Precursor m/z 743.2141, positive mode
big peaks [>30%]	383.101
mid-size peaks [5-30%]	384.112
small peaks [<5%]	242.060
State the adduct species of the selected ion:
[2M+Na]+
Chemical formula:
C18H17FN2O5
Precursor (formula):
C36H34F2N4NaO10+
Detected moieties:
ester; amide; alcohol; methoxy; benzene ring; aryl fluoride
Molecular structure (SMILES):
COC(=O)C(O)CNC(=O)c1cccc(NC(=O)c2ccc(F)cc2)c1
Instrument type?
Bruker timsTOF Pro 2
Collision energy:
60 eV
Collision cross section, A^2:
259.6
